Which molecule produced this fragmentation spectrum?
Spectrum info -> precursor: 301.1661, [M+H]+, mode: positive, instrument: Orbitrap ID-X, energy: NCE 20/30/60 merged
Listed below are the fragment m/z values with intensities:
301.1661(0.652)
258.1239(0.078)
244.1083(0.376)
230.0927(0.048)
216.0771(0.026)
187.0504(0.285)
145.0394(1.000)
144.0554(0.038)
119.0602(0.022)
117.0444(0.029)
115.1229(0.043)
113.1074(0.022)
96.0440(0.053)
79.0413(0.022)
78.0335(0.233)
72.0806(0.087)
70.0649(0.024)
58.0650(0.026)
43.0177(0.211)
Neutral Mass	300.1586
Precursor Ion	C16H21N4O2+
Fragments	258.1239 C14H16N3O2+; 244.1083 C13H14N3O2+; 230.0927 C12H12N3O2+; 187.0504 C10H7N2O2+; 145.0394 C8H5N2O+; 96.0440 C5H6NO+; 78.0335 C5H4N+; 72.0806 C4H10N+
Formula	C16H20N4O2
Rdbe	9
Groups	amide; tertiary amine; pyridine
Smiles	Cc1onc(-c2cccnc2)c1C(=O)N1CCCN(C)CC1
